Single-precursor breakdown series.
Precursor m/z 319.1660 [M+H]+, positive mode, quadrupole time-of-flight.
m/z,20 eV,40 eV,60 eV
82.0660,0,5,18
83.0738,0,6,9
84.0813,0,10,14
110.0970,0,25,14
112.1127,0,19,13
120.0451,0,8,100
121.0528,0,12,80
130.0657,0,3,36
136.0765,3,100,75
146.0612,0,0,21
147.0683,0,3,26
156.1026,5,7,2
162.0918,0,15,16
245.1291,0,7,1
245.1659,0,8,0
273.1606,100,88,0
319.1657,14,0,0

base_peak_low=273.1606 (C16H21N2O2+); base_peak_high=120.0451 (C7H6NO+)
Note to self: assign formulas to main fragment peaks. 273.1606 C16H21N2O2+, 162.0918 C10H12NO+, 147.0683 C9H9NO+, 146.0612 C9H8NO+, 136.0765 C8H10NO+, 130.0657 C9H8N+, 121.0528 C7H7NO+, 120.0451 C7H6NO+. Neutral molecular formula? C17H22N2O4. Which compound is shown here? 1-[1-(2-methoxyphenyl)-2-oxopyrrolidin-3-yl]piperidine-2-carboxylic acid. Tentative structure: COc1ccccc1N1CCC(N2CCCCC2C(=O)O)C1=O.
